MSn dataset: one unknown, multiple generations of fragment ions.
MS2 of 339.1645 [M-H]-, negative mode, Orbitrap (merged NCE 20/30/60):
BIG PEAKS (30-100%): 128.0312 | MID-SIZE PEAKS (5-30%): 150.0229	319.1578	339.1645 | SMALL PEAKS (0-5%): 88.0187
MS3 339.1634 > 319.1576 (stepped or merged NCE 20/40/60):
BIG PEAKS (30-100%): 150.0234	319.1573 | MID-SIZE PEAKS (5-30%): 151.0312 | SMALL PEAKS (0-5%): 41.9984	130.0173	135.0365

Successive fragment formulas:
C16H21F2N4O2- -(FH)-> C16H20FN4O2-
{"formula": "C16H22F2N4O2", "smiles": "O=C(N(C)C)N1CCC(CNC(=O)Nc2c(F)cccc2F)CC1"}
